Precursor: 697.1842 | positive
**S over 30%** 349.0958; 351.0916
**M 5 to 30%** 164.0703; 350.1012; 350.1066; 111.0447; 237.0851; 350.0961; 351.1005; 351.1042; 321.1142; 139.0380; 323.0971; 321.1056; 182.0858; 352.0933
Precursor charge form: [2M+H]+. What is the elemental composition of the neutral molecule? C17H17ClN2O4. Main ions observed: 349.0958 C17H18ClN2O4+; 237.0851 C11H13N2O4+; 164.0703 C9H10NO2+; 111.0447 C6H7O2+. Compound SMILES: O=C1NCCN(C(=O)C23CC(C(=O)O)(C2)C3)C1c1ccccc1Cl. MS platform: Bruker timsTOF Pro 2. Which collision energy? stepped 20/40/60 eV. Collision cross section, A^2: 257.6.
